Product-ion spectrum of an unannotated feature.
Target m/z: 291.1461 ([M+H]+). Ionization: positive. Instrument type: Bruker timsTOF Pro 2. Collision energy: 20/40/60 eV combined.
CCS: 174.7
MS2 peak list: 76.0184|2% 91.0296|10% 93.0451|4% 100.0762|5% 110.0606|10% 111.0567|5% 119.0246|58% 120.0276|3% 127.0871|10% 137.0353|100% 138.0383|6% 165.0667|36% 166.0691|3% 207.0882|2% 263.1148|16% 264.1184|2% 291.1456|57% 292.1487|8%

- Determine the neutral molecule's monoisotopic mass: 290.1379
- Deduce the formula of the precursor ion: C14H19N4O3+
- What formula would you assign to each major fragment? 165.0667 C8H9N2O2+; 137.0353 C6H5N2O2+; 119.0246 C6H3N2O+
- Write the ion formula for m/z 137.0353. C6H5N2O2+
- What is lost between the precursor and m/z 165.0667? C6H10N2O
- Identify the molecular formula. C14H18N4O3
- In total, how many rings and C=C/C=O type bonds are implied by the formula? 8
- Groups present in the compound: urea; pyridine
- Can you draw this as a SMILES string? CCOc1ccc(NC(=O)Nc2c(C)noc2CC)cn1
